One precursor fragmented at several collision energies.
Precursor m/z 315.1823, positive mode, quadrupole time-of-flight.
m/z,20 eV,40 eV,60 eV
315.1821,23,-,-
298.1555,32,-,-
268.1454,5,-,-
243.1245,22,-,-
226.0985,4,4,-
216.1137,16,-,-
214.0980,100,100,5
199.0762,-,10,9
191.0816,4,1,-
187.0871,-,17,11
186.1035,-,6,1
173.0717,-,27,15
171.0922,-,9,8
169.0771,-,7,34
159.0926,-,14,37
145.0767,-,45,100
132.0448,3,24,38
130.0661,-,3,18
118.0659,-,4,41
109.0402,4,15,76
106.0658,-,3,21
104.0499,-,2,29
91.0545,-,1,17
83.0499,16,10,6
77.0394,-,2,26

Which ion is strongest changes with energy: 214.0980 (C12H12N3O+) at the low end, 145.0767 (C9H9N2+) at the high end.
- Adduct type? [M+H]+
- Predicted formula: C17H22N4O2
- Translate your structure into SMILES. c1ccc(CN)cc1NC(=O)c1cc(C)nn1C1CCOCC1
